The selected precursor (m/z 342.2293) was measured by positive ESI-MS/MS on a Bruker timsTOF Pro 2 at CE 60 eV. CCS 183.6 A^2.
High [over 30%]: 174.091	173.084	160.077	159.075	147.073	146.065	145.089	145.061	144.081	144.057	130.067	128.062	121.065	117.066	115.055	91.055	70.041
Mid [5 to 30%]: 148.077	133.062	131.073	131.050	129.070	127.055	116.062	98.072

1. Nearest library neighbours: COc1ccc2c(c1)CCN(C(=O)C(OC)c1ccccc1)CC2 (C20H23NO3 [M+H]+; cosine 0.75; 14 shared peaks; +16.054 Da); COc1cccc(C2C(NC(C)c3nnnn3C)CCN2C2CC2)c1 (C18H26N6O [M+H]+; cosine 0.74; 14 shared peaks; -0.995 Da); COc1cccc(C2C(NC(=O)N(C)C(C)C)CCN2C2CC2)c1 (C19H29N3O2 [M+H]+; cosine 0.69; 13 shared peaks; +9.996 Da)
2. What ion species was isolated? [M+H]+
3. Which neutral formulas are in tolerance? C19H27N5O (+1.4 ppm), C14H27F4N5 (+5.2 ppm), C14H33FN3O3P (-6.8 ppm), C16H31N5OS (-8.5 ppm), C19H32FNOS (+9.3 ppm); 19 CHNOPSFCl formulas within 10 ppm
4. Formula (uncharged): C19H27N5O
5. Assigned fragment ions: 173.084 C9H9N4+; 160.077 C10H10NO+; 145.089 C10H11N+; 144.081 C10H10N+; 121.065 C8H9O+; 115.055 C9H7+; 91.055 C7H7+; 70.041 C2H4N3+
6. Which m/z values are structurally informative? 91.055 = benzyl/tropylium
7. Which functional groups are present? methoxy, secondary amine, tertiary amine, benzene ring, pyrrolidine
8. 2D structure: C(NC1CCN(C2CC2)C1c1cccc(OC)c1)c1ncnn1CC
